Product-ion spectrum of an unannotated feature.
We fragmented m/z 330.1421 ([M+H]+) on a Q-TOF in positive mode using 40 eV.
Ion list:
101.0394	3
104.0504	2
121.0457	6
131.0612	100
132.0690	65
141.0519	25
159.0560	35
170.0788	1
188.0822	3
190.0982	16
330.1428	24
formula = C18H17F2N3O
smiles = CC(c1c(F)cccc1F)N(C)C(=O)Cc1c[nH]c2ncccc12
